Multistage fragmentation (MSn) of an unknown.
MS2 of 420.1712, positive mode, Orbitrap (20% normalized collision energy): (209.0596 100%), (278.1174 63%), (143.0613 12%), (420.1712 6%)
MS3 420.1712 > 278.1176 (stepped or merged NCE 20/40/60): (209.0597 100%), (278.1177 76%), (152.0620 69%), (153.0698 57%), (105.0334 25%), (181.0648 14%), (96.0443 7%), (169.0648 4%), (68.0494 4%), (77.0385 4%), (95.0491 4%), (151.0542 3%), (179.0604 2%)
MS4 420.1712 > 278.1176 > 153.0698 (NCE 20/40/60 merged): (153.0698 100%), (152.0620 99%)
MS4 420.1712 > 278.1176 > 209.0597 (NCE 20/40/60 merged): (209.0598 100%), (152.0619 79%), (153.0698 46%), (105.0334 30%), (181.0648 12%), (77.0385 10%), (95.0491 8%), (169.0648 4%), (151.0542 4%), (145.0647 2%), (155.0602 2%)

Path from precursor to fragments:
C24H23FN3O3+ -(C6H7FN2O)-> C18H16NO2+ -(C6H7NO2)-> C12H9+
C24H23FN3O3+ -(C6H7FN2O)-> C18H16NO2+ -(C4H7N)-> C14H9O2+
Adduct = [M+H]+
Formula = C24H22FN3O3
Smiles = CCc1ncnc(OC2CCN(C(=O)c3ccccc3C(=O)c3ccccc3)C2)c1F
